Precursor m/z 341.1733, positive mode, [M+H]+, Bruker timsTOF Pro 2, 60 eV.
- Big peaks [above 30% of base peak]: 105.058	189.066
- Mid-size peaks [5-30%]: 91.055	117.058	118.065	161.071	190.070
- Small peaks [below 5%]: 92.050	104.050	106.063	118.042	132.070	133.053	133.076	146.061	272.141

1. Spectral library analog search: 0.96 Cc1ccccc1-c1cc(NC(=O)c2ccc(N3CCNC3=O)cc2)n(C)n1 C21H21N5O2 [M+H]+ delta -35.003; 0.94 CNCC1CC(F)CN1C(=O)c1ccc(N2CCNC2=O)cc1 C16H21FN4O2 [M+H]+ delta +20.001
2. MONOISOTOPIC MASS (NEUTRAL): 340.1648
3. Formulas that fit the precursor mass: C16H24F4O3 (-0.4 ppm), C13H28N2O6S (-2.3 ppm), C17H20N6O2 (+3.7 ppm); 45 CHNOPSFCl formulas within 10 ppm
4. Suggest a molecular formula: C17H20N6O2
5. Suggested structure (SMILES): O=C1NCCN1c1ccc(C(=O)N2CCCC2Cn2ccnn2)cc1
